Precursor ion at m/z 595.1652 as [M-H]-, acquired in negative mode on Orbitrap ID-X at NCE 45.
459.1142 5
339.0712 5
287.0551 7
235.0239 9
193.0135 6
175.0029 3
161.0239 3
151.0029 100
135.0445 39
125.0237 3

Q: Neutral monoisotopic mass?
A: 596.1741
Q: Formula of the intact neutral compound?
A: C27H32O15
Q: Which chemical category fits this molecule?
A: Phenylpropanoids and polyketides / Flavonoids
Q: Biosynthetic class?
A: Shikimates and Phenylpropanoids > Flavonoids > Flavanones
Q: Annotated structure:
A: CC1OC(OC2C(Oc3cc(O)c4c(c3)OC(c3ccc(O)c(O)c3)CC4=O)OC(CO)C(O)C2O)C(O)C(O)C1O
Q: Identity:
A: Neoeriocitrin
